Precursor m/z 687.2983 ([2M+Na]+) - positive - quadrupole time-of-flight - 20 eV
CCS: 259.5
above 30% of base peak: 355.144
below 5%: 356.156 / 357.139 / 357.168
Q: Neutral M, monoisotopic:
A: 332.1536
Q: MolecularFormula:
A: C18H21FN2O3
Q: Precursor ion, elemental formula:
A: C36H42F2N4NaO6+
